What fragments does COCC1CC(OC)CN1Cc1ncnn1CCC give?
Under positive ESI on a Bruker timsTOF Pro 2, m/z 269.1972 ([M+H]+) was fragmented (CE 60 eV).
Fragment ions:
High (over 30%) at m/z 94.0656 [C6H8N+].
Mid (5 to 30%) at m/z 96.0807 [C6H10N+] 86.0604 [C4H8NO+] 158.1184 [C8H16NO2+] 97.0648 [C6H9O+] 71.0492 [C4H7O+] 126.0921 [C7H12NO+] 93.0573 [C6H7N+].
